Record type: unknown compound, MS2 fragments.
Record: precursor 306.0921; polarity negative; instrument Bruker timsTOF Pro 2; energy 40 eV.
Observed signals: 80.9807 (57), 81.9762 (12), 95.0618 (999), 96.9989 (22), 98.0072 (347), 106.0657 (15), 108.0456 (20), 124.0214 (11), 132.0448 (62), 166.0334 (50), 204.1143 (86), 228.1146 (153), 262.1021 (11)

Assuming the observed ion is [M-H]-, M is 306.0921 + 1.0073 = 307.0994 Da.
Formula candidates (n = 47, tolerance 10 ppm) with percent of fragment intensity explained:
C14H17N3O3S +1.0 ppm, 95%
C11H18FN3O4S -2.7 ppm, 86%
C9H18ClN7OS +3.8 ppm, 86%
C8H18N7O2PS +4.4 ppm, 89%
C12H14FN7S -7.1 ppm, 78%
Assigned: C14H17N3O3S; ppm error +1.0; rings + double bonds 8.
Annotated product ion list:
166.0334 C8H8NOS-, loss of C6H8N2O2
132.0448 C8H6NO-, loss of C6H10N2O2S
98.0072 C4H4NS-, loss of C10H12N2O3
95.0618 C5H7N2-, loss of C9H9NO3S
80.9807 C4HS-, loss of C10H15N3O3
Annotation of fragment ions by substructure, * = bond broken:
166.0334 *c1csc(NC(=O)CC(*)C)c1
98.0072 *Nc1cc(*)cs1
95.0618 *n1nc(C)cc1C
80.9807 *c1csc(*)c1
What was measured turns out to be Cc1cc(C)n(C(C)CC(=O)Nc2cc(C(=O)O)cs2)n1, i.e. C14H17N3O3S.
